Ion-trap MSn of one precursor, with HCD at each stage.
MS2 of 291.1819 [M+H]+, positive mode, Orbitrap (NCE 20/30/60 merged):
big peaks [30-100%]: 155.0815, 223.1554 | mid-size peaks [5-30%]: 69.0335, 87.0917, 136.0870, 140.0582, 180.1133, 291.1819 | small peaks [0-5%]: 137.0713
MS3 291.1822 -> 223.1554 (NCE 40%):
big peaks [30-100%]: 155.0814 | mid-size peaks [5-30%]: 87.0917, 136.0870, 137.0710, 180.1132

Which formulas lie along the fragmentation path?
C15H23N4O2+ -(C4H4O)-> C11H19N4O+
So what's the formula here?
C15H22N4O2
SMILES:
CC(C)c1cc(C(=O)N2CCN(C(=O)C3CC3)CC2)n[nH]1
